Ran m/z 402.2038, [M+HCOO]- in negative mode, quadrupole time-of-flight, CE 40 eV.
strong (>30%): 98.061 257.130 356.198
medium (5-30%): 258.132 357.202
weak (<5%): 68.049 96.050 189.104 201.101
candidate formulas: C20H27N3O3 (+1.0 ppm), C12H31N5O5S (+2.8 ppm), C10H28FN9O2S (-4.1 ppm), C12H32ClN7OS (-6.0 ppm); 40 CHNOPSFCl formulas within 10 ppm
formula: C20H27N3O3
smiles: CC(CC(=O)Nc1cccc(N2CCCCC2=O)c1)N1CCCCC1=O
